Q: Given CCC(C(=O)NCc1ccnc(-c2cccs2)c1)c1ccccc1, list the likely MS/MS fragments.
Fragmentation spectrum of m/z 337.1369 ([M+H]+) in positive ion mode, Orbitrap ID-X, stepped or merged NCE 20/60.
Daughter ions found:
91.0540 38
119.0853 3
162.0370 10
174.0371 4
175.0449 13
189.0479 28
190.0557 4
337.1367 100
